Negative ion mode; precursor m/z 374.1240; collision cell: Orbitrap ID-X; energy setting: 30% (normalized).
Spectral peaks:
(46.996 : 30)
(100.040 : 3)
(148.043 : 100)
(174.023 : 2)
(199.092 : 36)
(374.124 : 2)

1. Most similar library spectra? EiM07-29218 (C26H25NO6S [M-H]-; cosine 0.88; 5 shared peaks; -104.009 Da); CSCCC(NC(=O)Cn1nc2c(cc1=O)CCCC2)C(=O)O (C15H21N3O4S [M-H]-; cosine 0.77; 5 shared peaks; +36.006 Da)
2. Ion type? [M-H]-
3. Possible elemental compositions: C19H21NO7 (-1.4 ppm), C20H22FNO3S (+2.2 ppm), C12H21N7O5S (-3.2 ppm), C10H20F3N7O3S (+3.3 ppm); 51 CHNOPSFCl formulas within 5 ppm
4. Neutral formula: C20H22FNO3S
5. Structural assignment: CSCCC(NC(=O)C(C)c1ccc(-c2ccccc2)c(F)c1)C(=O)O
6. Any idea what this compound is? Flurbiprofen L-methionine
